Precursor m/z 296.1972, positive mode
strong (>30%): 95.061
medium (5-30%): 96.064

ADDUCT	[M+H]+
FORMULA	C15H25N3O3
FRAGMENTS	95.061 C5H7N2+
SMILES	CC(C)CC1COCCN1C(=O)COCc1ccnn1C
INSTRUMENT	Bruker timsTOF Pro 2
COLLISION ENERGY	20 eV
CCS	175.2
